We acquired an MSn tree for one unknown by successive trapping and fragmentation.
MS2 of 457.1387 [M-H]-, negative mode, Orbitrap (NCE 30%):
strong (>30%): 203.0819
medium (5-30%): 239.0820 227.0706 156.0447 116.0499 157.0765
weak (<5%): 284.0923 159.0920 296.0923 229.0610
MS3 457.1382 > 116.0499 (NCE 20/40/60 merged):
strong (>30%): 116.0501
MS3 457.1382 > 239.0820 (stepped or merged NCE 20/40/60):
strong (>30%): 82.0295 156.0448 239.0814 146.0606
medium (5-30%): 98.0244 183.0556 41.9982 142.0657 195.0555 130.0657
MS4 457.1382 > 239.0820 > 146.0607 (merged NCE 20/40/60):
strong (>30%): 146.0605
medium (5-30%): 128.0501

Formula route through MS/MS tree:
C26H21N2O6- -(C18H15NO6)-> C8H6N-
Question: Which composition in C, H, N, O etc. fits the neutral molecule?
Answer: C26H22N2O6
Question: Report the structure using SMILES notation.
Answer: Cc1coc2cc3oc(=O)c(CC(=O)NC(Cc4c[nH]c5ccccc45)C(=O)O)c(C)c3cc12
Question: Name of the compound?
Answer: EiM07-29544
